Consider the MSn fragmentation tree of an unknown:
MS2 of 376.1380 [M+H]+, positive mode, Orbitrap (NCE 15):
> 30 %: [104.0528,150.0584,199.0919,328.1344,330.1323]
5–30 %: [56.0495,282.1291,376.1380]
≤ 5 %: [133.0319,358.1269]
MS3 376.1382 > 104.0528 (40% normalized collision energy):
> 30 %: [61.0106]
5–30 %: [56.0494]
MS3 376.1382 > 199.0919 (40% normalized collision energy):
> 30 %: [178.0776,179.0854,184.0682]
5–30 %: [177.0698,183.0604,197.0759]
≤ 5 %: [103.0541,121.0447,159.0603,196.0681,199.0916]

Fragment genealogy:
C20H23FNO3S+ -(C16H13FO3)-> C4H10NS+
C20H23FNO3S+ -(C6H11NO3S)-> C14H12F+
State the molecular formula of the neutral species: C20H22FNO3S
Give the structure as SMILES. CSCCC(NC(=O)C(C)c1ccc(-c2ccccc2)c(F)c1)C(=O)O
Give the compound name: Flurbiprofen L-methionine
